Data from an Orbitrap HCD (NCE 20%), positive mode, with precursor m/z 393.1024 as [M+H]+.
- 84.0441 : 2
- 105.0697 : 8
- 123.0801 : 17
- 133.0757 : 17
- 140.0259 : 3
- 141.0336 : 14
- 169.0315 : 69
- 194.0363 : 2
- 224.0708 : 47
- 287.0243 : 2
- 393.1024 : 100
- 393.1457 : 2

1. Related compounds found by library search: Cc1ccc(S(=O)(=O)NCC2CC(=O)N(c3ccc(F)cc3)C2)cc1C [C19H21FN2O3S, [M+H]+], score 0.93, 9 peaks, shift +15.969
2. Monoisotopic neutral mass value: 392.0961
3. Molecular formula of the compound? C19H21ClN2O3S
4. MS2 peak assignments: 169.0315 C8H9O2S+, 141.0336 C10H5O+, 105.0697 C8H9+
5. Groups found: lactam; sulfonamide; benzene ring; aryl chloride
6. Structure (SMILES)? Cc1ccc(S(=O)(=O)NCC2CC(=O)N(c3ccc(Cl)cc3)C2)c(C)c1
